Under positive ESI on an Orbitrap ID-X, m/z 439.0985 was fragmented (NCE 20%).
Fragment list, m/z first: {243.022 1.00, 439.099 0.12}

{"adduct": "[M+H]+", "formula": "C22H19ClN4O2S", "fragments": "243.022 C12H7N2O2S+", "smiles": "Cc1ccc2nc3sc(C(=O)N4CCN(c5cccc(Cl)c5)CC4)cc3c(=O)n2c1"}
